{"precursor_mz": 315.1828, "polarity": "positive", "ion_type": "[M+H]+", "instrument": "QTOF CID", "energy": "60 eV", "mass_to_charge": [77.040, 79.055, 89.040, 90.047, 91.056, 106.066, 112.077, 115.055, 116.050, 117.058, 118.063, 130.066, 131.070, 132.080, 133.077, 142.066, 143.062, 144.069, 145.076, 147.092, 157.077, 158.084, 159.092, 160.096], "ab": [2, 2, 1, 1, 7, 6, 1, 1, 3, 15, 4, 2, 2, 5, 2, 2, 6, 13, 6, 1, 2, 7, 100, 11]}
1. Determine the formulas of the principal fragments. 159.092 C10H11N2+; 158.084 C10H10N2+; 144.069 C9H8N2+; 117.058 C8H7N+; 91.056 C7H7+
2. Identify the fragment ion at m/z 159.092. C10H11N2+
3. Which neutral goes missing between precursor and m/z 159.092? C7H12N2O2
4. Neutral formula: C17H22N4O2
5. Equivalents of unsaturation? 9
6. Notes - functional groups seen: amide; lactam; benzene ring; imidazole
7. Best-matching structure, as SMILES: Cc1ccc2c(c1)nc(CNC(=O)C1(C)CCC(=O)NC1)n2C
